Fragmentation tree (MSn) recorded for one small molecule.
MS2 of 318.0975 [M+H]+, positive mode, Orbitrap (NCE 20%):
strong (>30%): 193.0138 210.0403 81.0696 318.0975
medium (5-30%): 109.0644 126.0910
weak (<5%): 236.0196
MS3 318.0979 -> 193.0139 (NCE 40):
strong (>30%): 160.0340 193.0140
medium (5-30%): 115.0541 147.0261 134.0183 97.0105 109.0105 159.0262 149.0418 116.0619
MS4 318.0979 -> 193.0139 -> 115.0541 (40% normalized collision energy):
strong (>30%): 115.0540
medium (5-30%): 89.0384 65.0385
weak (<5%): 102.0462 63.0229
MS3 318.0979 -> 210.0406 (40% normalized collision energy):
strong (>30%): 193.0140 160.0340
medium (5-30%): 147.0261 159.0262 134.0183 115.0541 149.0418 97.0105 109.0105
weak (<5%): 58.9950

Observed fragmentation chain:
C17H20NOS2+ -(C7H11NO)-> C10H9S2+
C17H20NOS2+ -(C7H8O)-> C10H12NS2+
Elemental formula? C17H19NOS2
Structure, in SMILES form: O=C(NCCc1ccc(-c2cccs2)s1)C1CC=CCC1
